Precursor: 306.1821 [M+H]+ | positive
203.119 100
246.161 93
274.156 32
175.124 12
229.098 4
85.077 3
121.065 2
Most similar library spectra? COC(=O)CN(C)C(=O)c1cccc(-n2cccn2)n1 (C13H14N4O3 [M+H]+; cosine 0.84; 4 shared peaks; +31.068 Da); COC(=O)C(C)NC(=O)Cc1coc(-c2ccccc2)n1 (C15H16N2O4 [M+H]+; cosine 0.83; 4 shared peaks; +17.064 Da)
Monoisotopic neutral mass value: 305.1739
So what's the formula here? C16H23N3O3
Annotate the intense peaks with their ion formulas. 274.156 C15H20N3O2+, 246.161 C14H20N3O+, 229.098 C13H13N2O2+, 203.119 C12H15N2O+, 175.124 C11H15N2+, 85.077 C4H9N2+
Any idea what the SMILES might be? CCNC(=O)N1CCN(C(=O)C(OC)c2ccccc2)CC1
MS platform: Bruker timsTOF Pro 2
Collision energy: 20 eV
CCS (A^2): 171.2
